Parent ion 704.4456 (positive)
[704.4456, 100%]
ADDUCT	[M+Na]+
FORMULA	C36H63N3O9
PRECURSOR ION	C36H63N3NaO9+
INSTRUMENT	Orbitrap ID-X
COLLISION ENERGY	NCE 20
